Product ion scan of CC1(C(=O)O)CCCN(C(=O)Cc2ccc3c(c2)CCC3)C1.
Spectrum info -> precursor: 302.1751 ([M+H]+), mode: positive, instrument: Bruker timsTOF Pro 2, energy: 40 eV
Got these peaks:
**ABUNDANT [above 30% of base peak]** 131.086; 98.097
**LESS ABUNDANT [5-30%]** 144.103; 126.092; 91.055
**LOW ABUNDANCE [below 5%]** 116.063; 256.170; 129.071
